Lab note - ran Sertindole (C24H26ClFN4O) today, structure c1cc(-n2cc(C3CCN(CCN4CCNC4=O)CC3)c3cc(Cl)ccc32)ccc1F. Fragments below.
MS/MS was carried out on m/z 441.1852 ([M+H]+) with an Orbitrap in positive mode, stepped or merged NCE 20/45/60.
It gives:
**abundant (over 30%)** 113.071 [C5H9N2O+]
**less abundant (5 to 30%)** 441.186 [C24H27ClFN4O+],71.060 [C3H7N2+],70.065 [C4H8N+]
**low abundance (up to 5%)** 84.081 [C5H10N+]
